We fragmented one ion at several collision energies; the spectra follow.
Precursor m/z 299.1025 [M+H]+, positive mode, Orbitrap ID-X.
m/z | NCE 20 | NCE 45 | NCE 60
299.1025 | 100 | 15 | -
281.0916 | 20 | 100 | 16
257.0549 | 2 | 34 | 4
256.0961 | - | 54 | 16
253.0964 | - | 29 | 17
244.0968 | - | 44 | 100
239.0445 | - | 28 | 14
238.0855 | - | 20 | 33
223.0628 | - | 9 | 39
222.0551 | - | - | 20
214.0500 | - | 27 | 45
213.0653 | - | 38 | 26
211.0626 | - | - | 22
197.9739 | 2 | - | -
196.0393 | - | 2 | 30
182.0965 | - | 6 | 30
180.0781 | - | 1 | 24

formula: C16H14N2O4
name: amlexanox
smiles: CC(C)c1ccc2oc3nc(N)c(C(=O)O)cc3c(=O)c2c1
